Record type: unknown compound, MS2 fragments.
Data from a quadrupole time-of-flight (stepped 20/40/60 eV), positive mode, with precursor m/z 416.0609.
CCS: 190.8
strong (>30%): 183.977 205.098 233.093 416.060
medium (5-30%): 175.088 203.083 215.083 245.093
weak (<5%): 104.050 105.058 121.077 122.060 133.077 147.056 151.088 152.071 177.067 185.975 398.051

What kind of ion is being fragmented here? [M+H]+
Give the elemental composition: C19H18BrN3O3
Structure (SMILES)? O=C(Nc1cnc2c(c1)COCC2)C1CC(=O)N(c2ccccc2Br)C1
Common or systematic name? 1-(2-bromophenyl)-5-oxo-N-{5H,7H,8H-pyrano[4,3-b]pyridin-3-yl}pyrrolidine-3-carboxamide
